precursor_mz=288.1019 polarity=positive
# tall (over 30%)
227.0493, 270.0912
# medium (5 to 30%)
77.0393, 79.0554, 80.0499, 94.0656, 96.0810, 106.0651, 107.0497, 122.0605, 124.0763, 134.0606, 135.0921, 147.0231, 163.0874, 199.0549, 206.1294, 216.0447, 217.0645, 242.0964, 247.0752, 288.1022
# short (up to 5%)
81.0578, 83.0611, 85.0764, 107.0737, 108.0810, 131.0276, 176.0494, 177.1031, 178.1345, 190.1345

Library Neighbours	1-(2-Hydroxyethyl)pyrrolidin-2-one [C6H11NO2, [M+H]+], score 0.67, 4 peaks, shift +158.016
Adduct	[M+H]+
Formula	C11H17N3O4S
Precursor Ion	C11H18N3O4S+
Groups	carboxylic acid, nitrile, sulfonamide, pyrrolidine
Smiles	CC1C2CN(S(=O)(=O)N(C)CCC#N)C1(C(=O)O)C2
Name	rac-(1R,4S,5S)-2-[(2-cyanoethyl)(methyl)sulfamoyl]-5-methyl-2-azabicyclo[2.1.1]hexane-1-carboxylic acid
Instrument	Bruker timsTOF Pro 2
Collision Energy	20/40/60 eV combined
Ccs	152.4
